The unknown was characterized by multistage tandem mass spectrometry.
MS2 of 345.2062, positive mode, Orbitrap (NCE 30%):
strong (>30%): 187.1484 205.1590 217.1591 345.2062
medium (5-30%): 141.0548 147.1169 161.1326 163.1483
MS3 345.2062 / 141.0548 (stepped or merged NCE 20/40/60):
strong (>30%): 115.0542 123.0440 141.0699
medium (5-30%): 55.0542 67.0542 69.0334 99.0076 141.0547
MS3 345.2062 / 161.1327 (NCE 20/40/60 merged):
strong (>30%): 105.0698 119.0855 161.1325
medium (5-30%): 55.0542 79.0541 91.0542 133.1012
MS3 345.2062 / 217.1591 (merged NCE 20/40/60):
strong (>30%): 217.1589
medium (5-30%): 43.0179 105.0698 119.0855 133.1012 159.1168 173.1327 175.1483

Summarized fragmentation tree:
C21H29O4+, minus C14H20O gives C7H9O3+
C21H29O4+, minus C9H12O4 gives C12H17+
C21H29O4+, minus C6H8O3 gives C15H21O+
Adduct: [M+H]+
Formula: C21H28O4
Smiles: CC1CC(=O)C2=C(O1)OC1(C)CCC3C(C)(C)C=CC(=O)C3(C)C1C2
